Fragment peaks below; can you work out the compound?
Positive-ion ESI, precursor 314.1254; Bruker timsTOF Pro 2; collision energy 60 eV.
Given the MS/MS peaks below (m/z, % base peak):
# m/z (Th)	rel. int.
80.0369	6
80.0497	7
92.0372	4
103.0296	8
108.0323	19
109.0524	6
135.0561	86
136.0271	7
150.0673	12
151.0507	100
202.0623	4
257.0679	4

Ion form [M+H]+; neutral M computed as 314.1254 - 1.0073 = 313.1181.
37 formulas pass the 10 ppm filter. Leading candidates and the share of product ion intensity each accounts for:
C12H16FN5O4 -1.6 ppm, 100%
C15H15N5O3 +2.0 ppm, 100%
C13H20N3O4P -3.3 ppm, 100%
Tie-break: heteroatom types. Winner C15H15N5O3 (+2.0 ppm, RDBE 11); runner-up C12H16FN5O4 needs more element kinds.
Working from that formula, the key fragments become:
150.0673 C7H8N3O+, loss of C8H8N2O2
135.0561 C7H7N2O+, loss of C8H9N3O2
103.0296 C6H3N2+, loss of C9H13N3O3
92.0372 C5H4N2+, loss of C10H12N3O3
80.0497 C5H6N+, loss of C10H10N4O3
80.0369 C4H4N2+, loss of C11H12N3O3
Structural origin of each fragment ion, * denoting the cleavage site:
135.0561 *c1ccc(=O)n(CCC)n1
The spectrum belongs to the C15H15N5O3 compound CCCn1nc(-c2nc(-c3ccc(=O)n(C)c3)no2)ccc1=O.
